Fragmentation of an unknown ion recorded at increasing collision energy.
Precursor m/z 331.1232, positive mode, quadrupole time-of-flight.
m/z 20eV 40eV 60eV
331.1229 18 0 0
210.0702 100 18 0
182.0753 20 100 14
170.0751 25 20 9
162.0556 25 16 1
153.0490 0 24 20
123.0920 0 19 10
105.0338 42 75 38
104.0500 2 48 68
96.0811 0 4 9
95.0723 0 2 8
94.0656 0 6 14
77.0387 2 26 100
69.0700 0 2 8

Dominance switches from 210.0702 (C9H12N3OS+) to 77.0387 (C6H5+) across the collision energy range.
1. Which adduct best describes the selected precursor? [M+H]+
2. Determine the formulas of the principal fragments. 210.0702 C9H12N3OS+; 182.0753 C8H12N3S+; 170.0751 C7H12N3S+; 162.0556 C9H8NO2+; 153.0490 C7H9N2S+; 105.0338 C7H5O+; 104.0500 C7H6N+; 94.0656 C6H8N+
3. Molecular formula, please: C16H18N4O2S
4. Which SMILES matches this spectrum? c1ccc(C(=O)NC(=O)CSc2nnc(C3CCCC3)[nH]2)cc1
